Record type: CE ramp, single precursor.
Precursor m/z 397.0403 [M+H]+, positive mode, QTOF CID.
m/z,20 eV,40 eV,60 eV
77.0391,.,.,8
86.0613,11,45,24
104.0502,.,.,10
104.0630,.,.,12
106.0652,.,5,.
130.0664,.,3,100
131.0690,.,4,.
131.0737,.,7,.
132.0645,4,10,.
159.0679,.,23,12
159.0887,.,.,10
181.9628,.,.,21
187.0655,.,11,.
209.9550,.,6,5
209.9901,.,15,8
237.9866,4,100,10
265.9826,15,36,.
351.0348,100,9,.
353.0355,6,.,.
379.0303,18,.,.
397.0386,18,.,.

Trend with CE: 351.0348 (C15H16BrN2O3+) dominant early, 130.0664 (C9H8N+) dominant late.
What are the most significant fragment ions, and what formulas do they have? 379.0303 C16H16BrN2O4+; 351.0348 C15H16BrN2O3+; 265.9826 C11H9BrNO2+; 237.9866 C10H9BrNO+; 209.9901 C9H9BrN+; 181.9628 C7H5BrN+; 159.0679 C10H9NO+; 132.0645 C5H10NO3+. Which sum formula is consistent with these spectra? C16H17BrN2O5. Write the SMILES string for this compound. c1(N2CCC(C(=O)N3CCOCC3C(=O)O)C2=O)ccccc1Br.
